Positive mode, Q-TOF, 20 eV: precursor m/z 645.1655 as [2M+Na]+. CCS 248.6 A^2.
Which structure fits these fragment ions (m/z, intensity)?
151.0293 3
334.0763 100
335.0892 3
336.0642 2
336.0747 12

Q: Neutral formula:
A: C12H17N5OS2
Q: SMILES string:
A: CN(Cc1cscn1)C(=O)Nc1nnc(C(C)(C)C)s1
